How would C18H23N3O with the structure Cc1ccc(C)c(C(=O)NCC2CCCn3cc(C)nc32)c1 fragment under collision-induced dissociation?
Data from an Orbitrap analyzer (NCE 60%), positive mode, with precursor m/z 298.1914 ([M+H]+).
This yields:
[77.0383, 3] = C6H5+
[79.0539, 15]
[95.0600, 8] = C5H7N2+
[103.0539, 9] = C8H7+
[105.0695, 100] = C8H9+
[121.0757, 6] = C7H9N2+
[123.0801, 20]
[133.0645, 69] = C9H9O+
[133.0757, 11] = C8H9N2+
[134.0836, 10] = C8H10N2+
[135.0913, 3] = C8H11N2+
[149.1070, 96] = C9H13N2+
